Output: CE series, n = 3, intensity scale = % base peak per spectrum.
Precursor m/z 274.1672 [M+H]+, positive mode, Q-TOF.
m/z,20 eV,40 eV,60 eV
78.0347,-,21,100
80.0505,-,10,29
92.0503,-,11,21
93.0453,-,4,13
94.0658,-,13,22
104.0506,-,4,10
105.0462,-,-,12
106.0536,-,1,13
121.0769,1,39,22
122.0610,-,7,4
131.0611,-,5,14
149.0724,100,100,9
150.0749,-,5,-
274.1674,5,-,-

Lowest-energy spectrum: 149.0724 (C8H9N2O+) on top. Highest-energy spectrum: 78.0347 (C5H4N+) on top.
Formula	C14H19N5O
Smiles	CC(C)n1cc(NC(=O)c2cccnc2N(C)C)cn1
